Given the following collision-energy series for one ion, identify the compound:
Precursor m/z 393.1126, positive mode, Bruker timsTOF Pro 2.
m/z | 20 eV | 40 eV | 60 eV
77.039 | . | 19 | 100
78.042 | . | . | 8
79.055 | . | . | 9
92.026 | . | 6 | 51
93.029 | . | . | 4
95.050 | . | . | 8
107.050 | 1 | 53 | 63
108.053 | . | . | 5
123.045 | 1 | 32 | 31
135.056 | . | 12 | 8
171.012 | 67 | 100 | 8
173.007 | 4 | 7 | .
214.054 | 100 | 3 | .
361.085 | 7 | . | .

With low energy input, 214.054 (C9H12NO3S+) is the prominent product ion; with high energy input, 77.039 (C6H5+) is.
{"adduct": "[M+H]+", "fragments": "214.054 C9H12NO3S+; 171.012 C7H7O3S+; 123.045 C7H7O2+; 107.050 C7H7O+; 92.026 C6H4O+; 77.039 C6H5+", "formula": "C18H20N2O6S", "smiles": "O=S(=O)(c1ccc(OC)cc1)N(C)CC(=O)Nc1ccc(C(=O)OC)cc1", "name": "methyl 4-[2-(N-methyl-4-methoxybenzenesulfonamido)acetamido]benzoate"}
